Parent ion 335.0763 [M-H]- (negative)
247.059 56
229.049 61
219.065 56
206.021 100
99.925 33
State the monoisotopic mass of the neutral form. 336.0845
From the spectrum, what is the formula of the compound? C16H16O8
The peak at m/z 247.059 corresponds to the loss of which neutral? C3H4O3
Identify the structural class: Naphthopyrans / Naphthopyranones
Candidate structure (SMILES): CC1OC(CC(=O)O)CC2(O)C(=O)c3cccc(O)c3C(=O)C12O
Compound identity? Nanaomycin F
Instrument: Orbitrap ID-X
Collision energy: stepped or merged NCE 15/20/60
